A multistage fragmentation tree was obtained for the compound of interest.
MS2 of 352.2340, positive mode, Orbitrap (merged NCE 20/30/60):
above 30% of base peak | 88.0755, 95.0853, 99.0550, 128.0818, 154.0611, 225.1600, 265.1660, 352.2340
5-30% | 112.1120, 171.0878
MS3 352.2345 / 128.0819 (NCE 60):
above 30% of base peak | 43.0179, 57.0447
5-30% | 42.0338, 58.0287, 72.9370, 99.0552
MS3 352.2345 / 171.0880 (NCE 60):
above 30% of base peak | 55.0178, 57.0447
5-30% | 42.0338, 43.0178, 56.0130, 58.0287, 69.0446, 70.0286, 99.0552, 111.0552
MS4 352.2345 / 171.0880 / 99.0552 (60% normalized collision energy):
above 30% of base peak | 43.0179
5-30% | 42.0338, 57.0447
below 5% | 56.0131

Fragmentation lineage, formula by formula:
C17H30N5O3+, minus C12H20N2O2 gives C5H10N3O+
C17H30N5O3+, minus C11H19NO gives C6H11N4O2+, minus C2H4N2O gives C4H7N2O+
Adduct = [M+H]+
Formula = C17H29N5O3
Smiles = C1(CNC(=O)NCCc2nc(C)no2)(N2CCOCC2)CCCCC1
